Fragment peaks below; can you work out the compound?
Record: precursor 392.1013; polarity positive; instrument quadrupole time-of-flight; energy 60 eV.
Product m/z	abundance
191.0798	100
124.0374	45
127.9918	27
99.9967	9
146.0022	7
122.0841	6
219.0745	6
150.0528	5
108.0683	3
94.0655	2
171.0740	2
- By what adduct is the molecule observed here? [M+H]+
- Which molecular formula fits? C14H16F3N5O3S
- Structure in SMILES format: CCOC(=O)c1nnc(NC(=O)Cc2c(C)nn(CC(F)(F)F)c2C)s1
